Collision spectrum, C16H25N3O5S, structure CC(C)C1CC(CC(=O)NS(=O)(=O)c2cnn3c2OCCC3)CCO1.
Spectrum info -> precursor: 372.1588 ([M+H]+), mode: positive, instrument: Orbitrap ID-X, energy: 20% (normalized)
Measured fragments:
205.028   34 | 204.044   927 | 187.017   553 | 169.122   556 | 168.138   1000 | 151.111   56 | 125.096   137 | 123.116   31 | 111.080   101 | 109.101   136 | 107.085   112 | 97.064   44 | 69.070   63
